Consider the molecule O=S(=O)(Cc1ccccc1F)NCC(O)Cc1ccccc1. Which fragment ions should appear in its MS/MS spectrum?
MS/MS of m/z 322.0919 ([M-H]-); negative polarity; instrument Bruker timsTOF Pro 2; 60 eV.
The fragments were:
strong (>30%): 63.9625 [O2S-] 92.0505 109.0459 [C7H6F-] 116.0507
medium (5-30%): 78.9732 [HNO2S-] 91.9816 [CH2NO2S-] 104.0506 119.0504 [C8H7O-] 120.0463 132.0459 144.0462 158.0628
